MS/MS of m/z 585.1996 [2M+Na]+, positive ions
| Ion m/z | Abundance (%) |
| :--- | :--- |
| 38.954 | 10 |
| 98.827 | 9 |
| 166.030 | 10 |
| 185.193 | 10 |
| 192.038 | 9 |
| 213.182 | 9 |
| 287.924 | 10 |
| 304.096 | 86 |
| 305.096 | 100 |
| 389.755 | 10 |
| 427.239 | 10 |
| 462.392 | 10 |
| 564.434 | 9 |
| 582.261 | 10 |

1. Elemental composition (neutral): C14H16FNO4
2. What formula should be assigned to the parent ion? C28H32F2N2NaO8+
3. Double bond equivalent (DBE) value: 7
4. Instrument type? Bruker timsTOF Pro 2
5. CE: stepped 20/40/60 eV
6. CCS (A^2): 217.6
